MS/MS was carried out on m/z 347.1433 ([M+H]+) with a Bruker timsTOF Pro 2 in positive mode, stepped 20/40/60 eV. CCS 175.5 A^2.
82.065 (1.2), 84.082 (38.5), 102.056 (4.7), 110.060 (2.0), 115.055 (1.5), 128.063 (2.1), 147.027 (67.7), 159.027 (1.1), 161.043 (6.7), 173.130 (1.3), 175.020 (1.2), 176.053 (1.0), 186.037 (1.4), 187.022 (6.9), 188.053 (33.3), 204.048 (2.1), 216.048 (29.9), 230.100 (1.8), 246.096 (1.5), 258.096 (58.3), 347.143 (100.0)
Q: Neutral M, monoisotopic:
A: 346.1351
Q: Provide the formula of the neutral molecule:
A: C18H22N2O3S
Q: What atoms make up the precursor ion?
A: C18H23N2O3S+
Q: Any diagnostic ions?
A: 84.082 = tetrahydropyridinium (piperidine type)
Q: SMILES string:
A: N(C)(CC(=O)O)C1CCN(C(=O)Cc2csc3ccccc23)CC1
Q: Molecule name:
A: 2-({1-[2-(1-benzothiophen-3-yl)acetyl]piperidin-4-yl}(methyl)amino)acetic acid
